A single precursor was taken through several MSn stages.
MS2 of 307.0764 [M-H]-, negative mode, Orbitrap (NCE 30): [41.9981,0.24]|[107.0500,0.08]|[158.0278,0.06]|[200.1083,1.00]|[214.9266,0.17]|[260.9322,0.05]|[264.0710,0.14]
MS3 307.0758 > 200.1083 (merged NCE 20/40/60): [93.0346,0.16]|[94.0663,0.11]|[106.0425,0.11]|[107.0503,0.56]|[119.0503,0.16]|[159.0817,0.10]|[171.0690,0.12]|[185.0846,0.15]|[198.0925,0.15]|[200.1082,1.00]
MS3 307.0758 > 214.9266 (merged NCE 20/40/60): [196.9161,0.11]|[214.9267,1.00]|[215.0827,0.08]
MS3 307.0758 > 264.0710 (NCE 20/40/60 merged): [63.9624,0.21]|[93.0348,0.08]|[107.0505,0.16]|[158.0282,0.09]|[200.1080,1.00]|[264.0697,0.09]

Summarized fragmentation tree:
C14H15N2O4S- -(CHNO3S)-> C13H14NO-
C14H15N2O4S- -(CHNO)-> C13H14NO3S-
Formula	C14H16N2O4S
Smiles	C1CC23Oc4ccccc4C(NC(=O)N2C)C3S(=O)(=O)C1
